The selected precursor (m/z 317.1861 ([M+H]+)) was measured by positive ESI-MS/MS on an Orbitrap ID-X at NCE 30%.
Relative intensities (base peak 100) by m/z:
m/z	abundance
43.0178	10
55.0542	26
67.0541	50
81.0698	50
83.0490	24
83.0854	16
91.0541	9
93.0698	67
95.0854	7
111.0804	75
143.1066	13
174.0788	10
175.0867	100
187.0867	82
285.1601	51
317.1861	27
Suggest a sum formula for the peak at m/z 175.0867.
C10H11N2O+
From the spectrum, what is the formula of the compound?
C18H24N2O3
What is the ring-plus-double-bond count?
8
Q: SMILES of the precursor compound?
COCC(Nc1ccc2nc(C3CC3)oc2c1)C1CCOCC1
